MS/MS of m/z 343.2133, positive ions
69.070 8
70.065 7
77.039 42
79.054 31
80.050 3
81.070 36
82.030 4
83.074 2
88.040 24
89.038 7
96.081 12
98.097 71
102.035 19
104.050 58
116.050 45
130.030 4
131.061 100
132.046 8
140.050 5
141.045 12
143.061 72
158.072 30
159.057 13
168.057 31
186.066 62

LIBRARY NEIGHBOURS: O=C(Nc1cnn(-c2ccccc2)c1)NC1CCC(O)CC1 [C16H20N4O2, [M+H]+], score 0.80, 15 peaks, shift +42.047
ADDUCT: [M+H]+
CANDIDATE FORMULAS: C19H26N4O2 (+1.3 ppm), C12H31FN6S2 (+7.2 ppm), C19H31FO2S (+9.2 ppm); 34 CHNOPSFCl formulas within 10 ppm
FORMULA: C19H26N4O2
SMILES: C1CN(C(=O)Nc2cnn(-c3ccccc3)c2)CCCC1OCCC
NAME: N-(1-phenyl-1H-pyrazol-4-yl)-4-propoxyazepane-1-carboxamide
INSTRUMENT: Bruker timsTOF Pro 2
COLLISION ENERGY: 60 eV
CCS: 188.9
